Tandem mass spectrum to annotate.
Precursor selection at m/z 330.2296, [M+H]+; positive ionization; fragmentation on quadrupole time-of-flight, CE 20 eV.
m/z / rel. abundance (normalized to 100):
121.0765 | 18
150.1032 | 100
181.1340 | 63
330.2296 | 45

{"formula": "C18H27N5O", "smiles": "CCn1nccc1C1OCCCC1CNC(C)c1nccnc1C", "name": "{[(2R,3S)-2-(1-ethyl-1H-pyrazol-5-yl)oxan-3-yl]methyl}[1-(3-methylpyrazin-2-yl)ethyl]amine"}
